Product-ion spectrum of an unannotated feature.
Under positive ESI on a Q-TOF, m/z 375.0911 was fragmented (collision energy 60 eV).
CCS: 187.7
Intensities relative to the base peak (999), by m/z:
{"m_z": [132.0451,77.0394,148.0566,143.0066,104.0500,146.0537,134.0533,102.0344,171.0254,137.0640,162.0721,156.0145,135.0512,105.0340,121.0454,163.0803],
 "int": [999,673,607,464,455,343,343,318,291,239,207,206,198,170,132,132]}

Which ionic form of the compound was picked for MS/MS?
[M+H]+
What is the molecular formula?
C19H16ClFN2O3
Rings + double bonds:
12
Which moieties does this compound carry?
amide; benzene ring; morpholine; aryl fluoride; aryl chloride
Structural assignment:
c1ccc2onc(CC(=O)N3CCOC(c4ccc(F)c(Cl)c4)C3)c2c1
